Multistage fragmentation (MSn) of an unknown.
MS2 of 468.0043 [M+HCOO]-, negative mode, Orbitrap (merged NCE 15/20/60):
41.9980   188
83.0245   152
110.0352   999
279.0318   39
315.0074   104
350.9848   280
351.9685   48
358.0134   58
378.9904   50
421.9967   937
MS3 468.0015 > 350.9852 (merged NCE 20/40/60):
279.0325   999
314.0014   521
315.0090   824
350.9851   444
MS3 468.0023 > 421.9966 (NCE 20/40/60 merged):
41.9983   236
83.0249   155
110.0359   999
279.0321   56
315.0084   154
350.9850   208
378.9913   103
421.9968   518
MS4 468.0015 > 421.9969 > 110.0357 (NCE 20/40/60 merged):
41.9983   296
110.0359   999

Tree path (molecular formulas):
C18H13Cl3N5O4- -(CH8ClNO3)-> C17H5Cl2N4O-
C18H13Cl3N5O4- -(CH2O2)-> C17H11Cl3N5O2- -(C13H7Cl3N2O)-> C4H4N3O-
1. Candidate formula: C17H12Cl3N5O2
2. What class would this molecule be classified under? Benzenoids > Benzene and substituted derivatives > Benzophenones
3. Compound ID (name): Carboxyamidotriazole
4. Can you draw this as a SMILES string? c1(C(=O)c2c(Cl)cc(Cn3nnc(C(N)=O)c3N)cc2Cl)ccc(Cl)cc1
